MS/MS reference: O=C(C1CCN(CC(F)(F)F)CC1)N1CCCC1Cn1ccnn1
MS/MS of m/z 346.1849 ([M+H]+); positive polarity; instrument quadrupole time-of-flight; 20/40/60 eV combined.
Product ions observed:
84.081 (28) C5H10N+
93.057 (2)
100.076 (3) C5H10NO+
107.073 (3)
110.021 (5) C3H3F3N+
112.037 (3) C3H5F3N+
138.053 (4) C5H7F3N+
150.053 (3) C6H7F3N+
164.069 (4) C7H9F3N+
166.084 (17) C7H11F3N+
176.069 (20) C8H9F3N+
178.084 (17) C8H11F3N+
194.079 (35) C8H11F3NO+
277.153 (100) C13H20F3N2O+
346.186 (56) C15H23F3N5O+
CCS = 166.5
